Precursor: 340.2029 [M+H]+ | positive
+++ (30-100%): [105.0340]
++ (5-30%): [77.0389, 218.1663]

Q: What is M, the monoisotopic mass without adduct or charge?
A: 339.1947
Q: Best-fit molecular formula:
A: C20H25N3O2
Q: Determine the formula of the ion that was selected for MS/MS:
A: C20H26N3O2+
Q: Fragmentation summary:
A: 218.1663 C13H20N3+, 105.0340 C7H5O+, 77.0389 C6H5+
Q: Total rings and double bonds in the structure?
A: 10
Q: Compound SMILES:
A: C1CN(C(=O)c2ccccc2)CC1C(=O)NCC1(C#N)CCCCC1
Q: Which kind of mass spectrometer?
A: Bruker timsTOF Pro 2
Q: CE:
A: 40 eV
Q: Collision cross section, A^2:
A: 182.0
